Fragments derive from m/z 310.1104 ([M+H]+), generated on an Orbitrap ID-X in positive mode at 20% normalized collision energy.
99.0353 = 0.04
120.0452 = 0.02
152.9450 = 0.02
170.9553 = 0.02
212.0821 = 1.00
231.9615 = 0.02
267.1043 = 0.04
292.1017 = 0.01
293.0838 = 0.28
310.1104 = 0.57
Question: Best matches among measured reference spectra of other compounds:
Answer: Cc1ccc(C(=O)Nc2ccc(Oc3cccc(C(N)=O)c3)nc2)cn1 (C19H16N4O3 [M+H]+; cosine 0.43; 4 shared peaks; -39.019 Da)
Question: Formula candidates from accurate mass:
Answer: C16H12FN5O (+1.7 ppm), C16H20FNS2 (+3.2 ppm), C14H17FN3O2P (-3.6 ppm); 20 CHNOPSFCl formulas within 5 ppm
Question: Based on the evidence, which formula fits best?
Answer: C16H12FN5O
Question: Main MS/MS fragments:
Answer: 293.0838 C16H10FN4O+; 267.1043 C15H12FN4+; 212.0821 C12H10N3O+; 99.0353 C4H4FN2+
Question: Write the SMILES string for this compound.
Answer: c1cc(-c2cn[nH]c2)cc2c1C(C)(c1ncncc1F)NC2=O
